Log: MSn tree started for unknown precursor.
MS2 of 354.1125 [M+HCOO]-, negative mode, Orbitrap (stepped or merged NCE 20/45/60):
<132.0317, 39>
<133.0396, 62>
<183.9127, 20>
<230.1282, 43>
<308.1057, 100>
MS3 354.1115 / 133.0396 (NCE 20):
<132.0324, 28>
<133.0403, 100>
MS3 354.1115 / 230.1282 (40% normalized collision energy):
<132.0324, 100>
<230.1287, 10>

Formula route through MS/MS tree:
C15H20N3O5S-, minus C2H4O4S gives C13H16N3O-
1. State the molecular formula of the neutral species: C14H19N3O3S
2. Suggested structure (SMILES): N1(S(C)(=O)=O)CCC(CNc2nc3ccccc3o2)CC1
